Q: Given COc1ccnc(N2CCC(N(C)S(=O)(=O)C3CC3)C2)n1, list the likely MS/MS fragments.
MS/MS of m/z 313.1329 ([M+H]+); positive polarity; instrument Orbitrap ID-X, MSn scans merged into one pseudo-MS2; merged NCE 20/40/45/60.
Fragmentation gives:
**tall, > 30 %** 164.082 178.097
**medium, 5–30 %** 69.045 109.040 110.047 138.066 148.050 313.133
